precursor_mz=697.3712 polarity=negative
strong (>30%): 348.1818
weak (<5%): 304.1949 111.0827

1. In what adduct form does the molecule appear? [2M-H]-
2. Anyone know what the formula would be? C19H27NO5
3. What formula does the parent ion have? C38H53N2O10-
4. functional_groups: carboxylic acid, methoxy, tertiary amine, benzene ring, morpholine
5. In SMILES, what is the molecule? COc1ccc(C(=O)O)cc1CN1CCOCC1CC1CCOCC1
6. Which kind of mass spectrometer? Bruker timsTOF Pro 2
7. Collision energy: 40 eV
